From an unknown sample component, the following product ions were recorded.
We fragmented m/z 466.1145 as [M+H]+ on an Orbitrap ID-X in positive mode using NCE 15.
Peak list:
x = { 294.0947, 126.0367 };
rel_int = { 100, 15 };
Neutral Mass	465.1069
Precursor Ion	C25H24NO4S2+
Fragments	294.0947 C18H16NOS+, 126.0367 C6H8NS+
Formula	C25H23NO4S2
Rdbe	15
Groups	amide; sulfone; methoxy; benzene ring; thiophene
Smiles	COc1ccc(S(=O)(=O)C(CNC(=O)Cc2cccc3ccccc23)c2cccs2)cc1
